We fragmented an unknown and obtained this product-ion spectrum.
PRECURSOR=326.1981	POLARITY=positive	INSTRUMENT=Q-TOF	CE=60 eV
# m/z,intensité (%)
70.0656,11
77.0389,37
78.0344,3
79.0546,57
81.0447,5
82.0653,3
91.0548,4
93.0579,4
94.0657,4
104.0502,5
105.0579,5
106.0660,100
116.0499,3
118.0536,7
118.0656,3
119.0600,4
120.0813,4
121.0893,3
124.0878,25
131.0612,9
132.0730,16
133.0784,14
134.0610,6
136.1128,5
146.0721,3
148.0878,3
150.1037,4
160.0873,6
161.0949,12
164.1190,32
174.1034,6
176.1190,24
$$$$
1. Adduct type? [M+H]+
2. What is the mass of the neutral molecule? 325.1903
3. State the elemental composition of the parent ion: C18H24N5O+
4. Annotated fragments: 164.1190 C9H14N3+, 106.0660 C7H8N+, 77.0389 C6H5+
5. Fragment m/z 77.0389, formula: C6H5+
6. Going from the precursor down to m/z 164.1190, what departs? C9H10N2O
7. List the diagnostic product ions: 70.0656 = pyrrolinium (proline/pyrrolidine immonium)
8. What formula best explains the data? C18H23N5O
9. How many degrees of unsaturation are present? 10
10. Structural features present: amide, pyrrolidine
11. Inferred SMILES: CN(C)c1ccc(C2CCCN2C(=O)c2cc[nH]c2C2CC2)nn1
12. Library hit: 6-[1-(2-cyclopropyl-1H-pyrrole-3-carbonyl)pyrrolidin-2-yl]-N,N-dimethylpyridazin-3-amine
